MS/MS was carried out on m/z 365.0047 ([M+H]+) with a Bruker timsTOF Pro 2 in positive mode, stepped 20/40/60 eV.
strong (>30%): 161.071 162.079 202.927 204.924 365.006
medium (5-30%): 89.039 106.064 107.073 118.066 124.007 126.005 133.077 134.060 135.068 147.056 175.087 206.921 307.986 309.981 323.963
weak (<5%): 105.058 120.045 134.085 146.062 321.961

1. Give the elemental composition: C16H14BrClN2O
2. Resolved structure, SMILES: CN1Cc2ccc(NCc3ccc(Br)cc3Cl)cc2C1=O
3. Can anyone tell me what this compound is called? 6-{[(4-bromo-2-chlorophenyl)methyl]amino}-2-methyl-2,3-dihydro-1H-isoindol-1-one
